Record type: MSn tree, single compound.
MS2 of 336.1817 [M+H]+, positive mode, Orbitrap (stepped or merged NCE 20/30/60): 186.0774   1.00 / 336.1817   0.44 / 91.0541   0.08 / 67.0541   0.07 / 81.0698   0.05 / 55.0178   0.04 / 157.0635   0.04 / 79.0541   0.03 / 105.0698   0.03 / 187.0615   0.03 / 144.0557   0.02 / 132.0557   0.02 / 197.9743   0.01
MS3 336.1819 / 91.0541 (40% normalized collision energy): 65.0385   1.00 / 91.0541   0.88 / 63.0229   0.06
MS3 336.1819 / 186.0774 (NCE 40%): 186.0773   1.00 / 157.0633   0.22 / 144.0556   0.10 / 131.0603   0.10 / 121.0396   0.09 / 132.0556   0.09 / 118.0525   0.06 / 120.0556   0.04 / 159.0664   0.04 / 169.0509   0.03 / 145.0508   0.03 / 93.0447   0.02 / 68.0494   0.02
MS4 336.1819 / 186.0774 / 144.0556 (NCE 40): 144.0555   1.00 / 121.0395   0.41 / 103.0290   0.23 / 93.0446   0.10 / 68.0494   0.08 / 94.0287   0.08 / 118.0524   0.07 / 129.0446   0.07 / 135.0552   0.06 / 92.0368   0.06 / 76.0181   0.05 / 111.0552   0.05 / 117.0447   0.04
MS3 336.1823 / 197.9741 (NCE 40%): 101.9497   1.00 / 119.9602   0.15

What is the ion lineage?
C19H22N5O+, minus C10H14O gives C9H8N5+, minus CH2N2 gives C8H6N3+
formula	C19H21N5O
smiles	c1cnc(-n2cccn2)c(-c2noc(C3CC3C3CCCCC3)n2)c1
